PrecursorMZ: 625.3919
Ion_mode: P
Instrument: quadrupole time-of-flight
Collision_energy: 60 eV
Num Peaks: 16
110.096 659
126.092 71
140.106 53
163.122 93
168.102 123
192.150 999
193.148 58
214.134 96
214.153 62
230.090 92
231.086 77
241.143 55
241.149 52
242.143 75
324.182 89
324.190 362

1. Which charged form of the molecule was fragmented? [2M+Na]+
2. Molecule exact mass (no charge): 301.2015
3. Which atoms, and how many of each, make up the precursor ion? C30H46N14Na+
4. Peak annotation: 192.150 C11H18N3+
5. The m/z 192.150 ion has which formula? C11H18N3+
6. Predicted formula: C15H23N7
7. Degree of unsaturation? 8
8. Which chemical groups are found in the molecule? tertiary amine; piperidine; pyrazole
9. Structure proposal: Cc1cnn(CC2CCCCN2Cc2nnnn2C2CC2)c1
